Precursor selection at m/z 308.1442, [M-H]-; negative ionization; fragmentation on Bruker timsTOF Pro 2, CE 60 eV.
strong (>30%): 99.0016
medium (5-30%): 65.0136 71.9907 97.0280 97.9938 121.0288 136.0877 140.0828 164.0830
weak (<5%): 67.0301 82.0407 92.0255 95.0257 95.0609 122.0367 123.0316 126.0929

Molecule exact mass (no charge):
309.1511
What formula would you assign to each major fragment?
121.0288 C7H5O2-, 99.0016 C3H3N2S-, 97.9938 C3H2N2S-
Can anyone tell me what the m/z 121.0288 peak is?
C7H5O2-
Deduce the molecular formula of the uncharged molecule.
C15H23N3O2S
Best-matching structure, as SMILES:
CC(C)C(NC(=O)C1CCCCC1)C(=O)Nc1nccs1
Which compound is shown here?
2-(cyclohexylformamido)-3-methyl-N-(1,3-thiazol-2-yl)butanamide
